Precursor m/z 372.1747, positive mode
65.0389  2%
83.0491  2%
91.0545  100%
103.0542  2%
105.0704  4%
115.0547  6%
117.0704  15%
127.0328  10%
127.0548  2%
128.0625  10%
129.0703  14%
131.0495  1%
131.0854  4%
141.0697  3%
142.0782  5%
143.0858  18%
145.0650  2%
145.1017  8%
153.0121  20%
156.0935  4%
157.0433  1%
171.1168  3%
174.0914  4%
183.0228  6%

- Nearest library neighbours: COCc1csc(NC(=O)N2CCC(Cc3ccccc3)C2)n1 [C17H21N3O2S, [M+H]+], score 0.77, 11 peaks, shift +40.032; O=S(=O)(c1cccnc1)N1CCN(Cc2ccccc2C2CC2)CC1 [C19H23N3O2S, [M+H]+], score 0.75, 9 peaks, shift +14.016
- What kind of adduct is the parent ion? [M+H]+
- Formulas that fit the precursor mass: C20H25N3O2S (+1.8 ppm), C19H27ClFNO3 (+2.9 ppm), C16H25N3O7 (-4.9 ppm), C21H26NO3P (+6.4 ppm), C14H25ClF3N5O (-6.9 ppm); 71 CHNOPSFCl formulas within 10 ppm
- Elemental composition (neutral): C20H25N3O2S
- Assigned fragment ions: 153.0121 C6H5N2OS+; 143.0858 C11H11+; 91.0545 C7H7+
- For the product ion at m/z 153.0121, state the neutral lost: C14H21NO
- Hallmark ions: 91.0545 = benzyl/tropylium
- Enter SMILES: CC(C)C1C(c2ccccc2)CCN1C(=O)Nc1nc2c(s1)COCC2
- Compound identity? 3-phenyl-2-(propan-2-yl)-N-{4H,6H,7H-pyrano[4,3-d][1,3]thiazol-2-yl}pyrrolidine-1-carboxamide
- Which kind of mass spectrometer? Bruker timsTOF Pro 2
- Which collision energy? 60 eV
- Collision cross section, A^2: 194.9
